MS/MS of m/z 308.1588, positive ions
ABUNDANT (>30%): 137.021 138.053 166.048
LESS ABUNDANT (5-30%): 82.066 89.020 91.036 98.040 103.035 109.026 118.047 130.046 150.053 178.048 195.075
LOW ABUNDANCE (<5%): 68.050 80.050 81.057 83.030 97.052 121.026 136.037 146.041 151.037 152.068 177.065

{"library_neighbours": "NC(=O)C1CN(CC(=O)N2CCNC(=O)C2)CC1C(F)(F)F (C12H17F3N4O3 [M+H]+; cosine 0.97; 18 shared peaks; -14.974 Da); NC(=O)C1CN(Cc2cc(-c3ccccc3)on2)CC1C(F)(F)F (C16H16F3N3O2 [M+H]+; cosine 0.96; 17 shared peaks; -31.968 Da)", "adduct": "[M+H]+", "formula": "C13H20F3N3O2", "fragments": "166.048 C6H7F3NO+, 150.053 C6H7F3N+, 138.053 C5H7F3N+, 137.021 C5H4F3O+, 109.026 C4H4F3+", "rdbe": "4", "smiles": "NC(=O)C1CN(CC(=O)NCC2CCC2)CC1C(F)(F)F", "instrument": "Bruker timsTOF Pro 2", "collision_energy": "60 eV", "ccs": "171.6"}
